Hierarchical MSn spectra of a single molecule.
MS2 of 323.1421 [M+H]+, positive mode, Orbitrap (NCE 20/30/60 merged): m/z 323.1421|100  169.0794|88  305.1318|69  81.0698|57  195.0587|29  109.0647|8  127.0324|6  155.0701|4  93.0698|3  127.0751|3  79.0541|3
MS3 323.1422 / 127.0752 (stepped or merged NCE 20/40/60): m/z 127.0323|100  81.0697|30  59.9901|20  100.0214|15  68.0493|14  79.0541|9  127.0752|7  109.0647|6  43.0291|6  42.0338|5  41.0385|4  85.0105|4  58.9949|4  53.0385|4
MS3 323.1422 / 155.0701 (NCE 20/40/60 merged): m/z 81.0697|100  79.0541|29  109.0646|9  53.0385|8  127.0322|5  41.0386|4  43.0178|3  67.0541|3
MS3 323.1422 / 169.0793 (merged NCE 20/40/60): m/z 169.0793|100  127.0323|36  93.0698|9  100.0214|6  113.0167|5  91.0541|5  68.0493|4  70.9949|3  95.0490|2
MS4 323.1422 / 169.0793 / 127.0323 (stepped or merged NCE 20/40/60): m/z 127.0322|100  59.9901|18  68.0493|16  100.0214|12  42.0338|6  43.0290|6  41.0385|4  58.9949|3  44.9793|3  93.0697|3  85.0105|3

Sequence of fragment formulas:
C16H23N2O3S+, minus C9H12N2OS gives C7H11O2+
C16H23N2O3S+, minus C8H12N2S gives C8H11O3+
C16H23N2O3S+, minus C8H10O3 gives C8H13N2S+, minus C3H6 gives C5H7N2S+
Predicted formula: C16H22N2O3S. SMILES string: CC1CCc2nc(NC(=O)C3CCCCC3C(=O)O)sc2C1.
